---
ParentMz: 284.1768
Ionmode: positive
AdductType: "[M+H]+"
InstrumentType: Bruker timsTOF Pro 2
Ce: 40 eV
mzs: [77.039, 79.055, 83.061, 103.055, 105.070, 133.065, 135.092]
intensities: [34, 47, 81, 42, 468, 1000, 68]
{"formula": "C17H21N3O", "precursor_ion": "C17H22N3O+", "fragments": "135.092 C8H11N2+; 133.065 C9H9O+; 105.070 C8H9+; 103.055 C8H7+; 83.061 C4H7N2+; 77.039 C6H5+", "diagnostic_ions": "77.039 = phenyl", "smiles": "Cc1cc(C)cc(C(=O)N2CCCC2c2ccnn2C)c1"}
